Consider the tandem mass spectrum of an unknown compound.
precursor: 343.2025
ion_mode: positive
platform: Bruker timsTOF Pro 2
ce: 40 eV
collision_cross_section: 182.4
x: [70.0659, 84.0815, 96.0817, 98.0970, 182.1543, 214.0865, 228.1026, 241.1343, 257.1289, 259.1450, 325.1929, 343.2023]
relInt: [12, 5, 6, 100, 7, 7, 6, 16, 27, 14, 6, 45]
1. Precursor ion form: [M+H]+
2. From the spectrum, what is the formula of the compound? C20H26N2O3
3. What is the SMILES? O=C(O)c1ccc2[nH]cc(C3CCN(CC4CCCOC4)CC3)c2c1
